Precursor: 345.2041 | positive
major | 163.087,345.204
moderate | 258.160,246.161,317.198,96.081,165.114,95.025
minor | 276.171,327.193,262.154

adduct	[M+H]+
candidate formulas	C14H25FN6O3 (-1.1 ppm), C17H24N6O2 (+2.2 ppm), C12H30FN4O4P (-5.9 ppm), C13H30ClFN4O3 (-6.5 ppm); 38 CHNOPSFCl formulas within 10 ppm
formula	C17H24N6O2
smiles	O=C(c1ccn(C2CCCC2)n1)N1CCCC(O)(Cn2ccnn2)C1
instrument	Bruker timsTOF Pro 2
collision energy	20 eV
ccs	180.7
